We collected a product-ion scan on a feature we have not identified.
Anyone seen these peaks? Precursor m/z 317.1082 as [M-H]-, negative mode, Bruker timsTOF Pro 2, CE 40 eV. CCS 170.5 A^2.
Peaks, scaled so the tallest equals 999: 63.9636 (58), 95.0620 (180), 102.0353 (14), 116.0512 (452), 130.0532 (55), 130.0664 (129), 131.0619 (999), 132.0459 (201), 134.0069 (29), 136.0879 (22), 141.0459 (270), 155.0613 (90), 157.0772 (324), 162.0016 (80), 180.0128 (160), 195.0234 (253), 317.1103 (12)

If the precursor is [M-H]-, then M = 317.1082 + 1.0073 = 318.1155 Da.
Exam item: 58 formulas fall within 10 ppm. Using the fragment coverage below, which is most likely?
C15H15F5N2 -0.2 ppm, 89%
C13H12F2N8 +0.6 ppm, 90%
C15H18N4O2S +1.4 ppm, 100%
C10H13F3N8O -3.0 ppm, 95%
C20H15FN2O -4.3 ppm, 90%
The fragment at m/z 162.0016 argues against C10H13F3N8O, since only C15H18N4O2S gives a fit, namely C8H4NOS-.
Note: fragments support C15H18N4O2S best. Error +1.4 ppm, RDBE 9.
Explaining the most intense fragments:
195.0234 C8H7N2O2S-, loss of C7H10N2
180.0128 C8H6NO2S-, loss of C7H11N3
162.0016 C8H4NOS-, loss of C7H13N3O
116.0512 C8H6N-, loss of C7H11N3O2S
95.0620 C5H7N2-, loss of C10H10N2O2S
63.9636 O2S-, loss of C15H17N4
Bond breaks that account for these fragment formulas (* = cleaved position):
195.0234 *NS(=O)(=O)c1ccc(C#N)cc1C
180.0128 *S(=O)(=O)c1ccc(C#N)cc1C
116.0512 *c1ccc(C#N)cc1C
95.0620 *c1cn(C)nc1C
Answer: C15H18N4O2S, Cc1cc(C#N)ccc1S(=O)(=O)NC(C)c1cn(C)nc1C
